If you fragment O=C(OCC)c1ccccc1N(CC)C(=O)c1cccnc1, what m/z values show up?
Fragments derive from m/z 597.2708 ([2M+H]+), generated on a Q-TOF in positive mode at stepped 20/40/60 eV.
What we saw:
> 30 %: [106.0287 [C6H4NO+]	253.0987 [C15H13N2O2+]	299.1398 [C17H19N2O3+]]
5–30 %: [78.0344 [C5H4N+]]
